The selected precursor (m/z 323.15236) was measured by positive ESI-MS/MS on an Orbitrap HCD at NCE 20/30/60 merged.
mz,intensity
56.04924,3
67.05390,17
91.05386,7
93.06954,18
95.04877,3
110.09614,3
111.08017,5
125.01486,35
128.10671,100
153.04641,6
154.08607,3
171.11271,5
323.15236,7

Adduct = [M+H]+
Neutral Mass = 322.1448
Precursor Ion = C17H24ClN2O2+
Fragments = 128.10671 C7H14NO+, 125.01486 C7H6Cl+, 93.06954 C7H9+
Diagnostic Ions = 125.01486 = chlorobenzyl; 91.05386 = benzyl/tropylium
Formula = C17H23ClN2O2
Rdbe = 7
Groups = alcohol, urea, benzene ring, pyrrolidine, aryl chloride
Smiles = CCC(NC(=O)N1C2CCC1C(CO)C2)c1ccc(Cl)cc1
